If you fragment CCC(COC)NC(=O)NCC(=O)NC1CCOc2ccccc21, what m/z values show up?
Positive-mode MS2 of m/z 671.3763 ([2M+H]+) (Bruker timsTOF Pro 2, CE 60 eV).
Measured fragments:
<mass>75.055 133.061 133.065</mass>
<rel>46 57 100</rel>
<ann>"C2H7N2O+" "" "C9H9O+"</ann>
Ion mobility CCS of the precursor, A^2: 243.7
